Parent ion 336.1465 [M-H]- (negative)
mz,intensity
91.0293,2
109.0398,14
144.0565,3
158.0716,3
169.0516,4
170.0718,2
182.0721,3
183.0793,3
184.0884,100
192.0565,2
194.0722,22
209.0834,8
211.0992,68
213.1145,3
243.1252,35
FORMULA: C18H19N5O2
PRECURSOR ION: C18H18N5O2-
FRAGMENTS: 243.1252 C13H15N4O-; 211.0992 C12H11N4-; 209.0834 C12H9N4-; 194.0722 C12H8N3-; 184.0884 C11H10N3-; 169.0516 C9H5N4-; 144.0565 C8H6N3-; 109.0398 C5H5N2O-
SMILES: COC1CC(c2nc(-c3cccnc3)c[nH]2)N(C(=O)c2ccc[nH]2)C1
NAME: 3-{2-[(2S,4R)-4-methoxy-1-(1H-pyrrole-2-carbonyl)pyrrolidin-2-yl]-1H-imidazol-4-yl}pyridine
INSTRUMENT: Bruker timsTOF Pro 2
COLLISION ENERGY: 40 eV
CCS: 182.7
